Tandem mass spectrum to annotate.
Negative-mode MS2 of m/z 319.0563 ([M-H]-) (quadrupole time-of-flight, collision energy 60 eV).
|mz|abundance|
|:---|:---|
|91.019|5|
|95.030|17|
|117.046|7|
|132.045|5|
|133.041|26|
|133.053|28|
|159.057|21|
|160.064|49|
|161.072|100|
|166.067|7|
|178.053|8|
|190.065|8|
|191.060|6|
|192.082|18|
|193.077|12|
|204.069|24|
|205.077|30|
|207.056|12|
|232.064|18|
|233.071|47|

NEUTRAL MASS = 320.0631
PRECURSOR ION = C15H12FN2O3S-
FRAGMENTS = 161.072 C9H9N2O-, 160.064 C9H8N2O-, 159.057 C9H7N2O-, 133.053 C8H7NO-, 133.041 C7H5N2O-, 132.045 C8H6NO-, 117.046 C7H5N2-, 95.030 C6H4F-
FORMULA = C15H13FN2O3S
RDBE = 10
SMILES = O=C1CCc2cc(NS(=O)(=O)c3ccccc3F)ccc2N1
